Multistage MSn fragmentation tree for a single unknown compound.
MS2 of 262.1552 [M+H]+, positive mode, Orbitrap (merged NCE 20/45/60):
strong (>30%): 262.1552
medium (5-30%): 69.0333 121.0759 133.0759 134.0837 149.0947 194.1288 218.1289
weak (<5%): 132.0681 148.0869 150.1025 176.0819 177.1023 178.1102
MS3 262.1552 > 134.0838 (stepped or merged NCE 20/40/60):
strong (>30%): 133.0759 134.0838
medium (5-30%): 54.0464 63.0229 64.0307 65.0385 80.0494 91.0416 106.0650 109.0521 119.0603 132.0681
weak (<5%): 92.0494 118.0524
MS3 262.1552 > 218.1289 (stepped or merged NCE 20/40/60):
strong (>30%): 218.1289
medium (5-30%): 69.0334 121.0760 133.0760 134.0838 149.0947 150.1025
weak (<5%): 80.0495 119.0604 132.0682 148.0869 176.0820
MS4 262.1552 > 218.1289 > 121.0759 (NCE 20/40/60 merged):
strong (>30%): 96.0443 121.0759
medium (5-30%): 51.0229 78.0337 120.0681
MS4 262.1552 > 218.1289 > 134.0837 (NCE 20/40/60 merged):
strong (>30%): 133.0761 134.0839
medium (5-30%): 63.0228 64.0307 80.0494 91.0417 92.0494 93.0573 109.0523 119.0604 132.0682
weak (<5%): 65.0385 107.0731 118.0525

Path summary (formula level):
C14H20N3O2+ -(C6H10NO2)-> C8H10N2+
C14H20N3O2+ -(C2H4O)-> C12H16N3O+ -(C5H7NO)-> C7H9N2+
C14H20N3O2+ -(C2H4O)-> C12H16N3O+ -(C4H6NO)-> C8H10N2+
Which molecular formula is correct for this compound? C14H19N3O2. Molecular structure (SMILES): n1ccc(CNC(=O)C2CC2)cc1N1CCOCC1.
